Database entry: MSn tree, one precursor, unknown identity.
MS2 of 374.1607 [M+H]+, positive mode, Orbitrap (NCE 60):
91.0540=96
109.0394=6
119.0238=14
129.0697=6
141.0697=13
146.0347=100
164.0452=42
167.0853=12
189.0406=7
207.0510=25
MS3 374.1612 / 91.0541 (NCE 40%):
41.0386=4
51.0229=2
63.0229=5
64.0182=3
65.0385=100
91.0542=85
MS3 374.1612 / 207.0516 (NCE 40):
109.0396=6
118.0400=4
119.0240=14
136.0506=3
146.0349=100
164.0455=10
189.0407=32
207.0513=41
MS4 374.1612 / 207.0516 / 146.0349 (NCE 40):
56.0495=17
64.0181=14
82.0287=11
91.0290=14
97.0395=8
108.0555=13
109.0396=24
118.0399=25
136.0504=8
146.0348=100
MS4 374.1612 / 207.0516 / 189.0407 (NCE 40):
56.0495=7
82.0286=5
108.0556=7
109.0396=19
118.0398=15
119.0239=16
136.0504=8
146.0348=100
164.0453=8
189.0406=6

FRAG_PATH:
C21H20N5O2+, minus C14H13N5O2 gives C7H7+
1. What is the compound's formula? C21H19N5O2
2. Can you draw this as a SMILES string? NC(=O)c1cnn2c(C(=O)N3C4C=C(c5ccccc5)CC3CC4)ccnc12
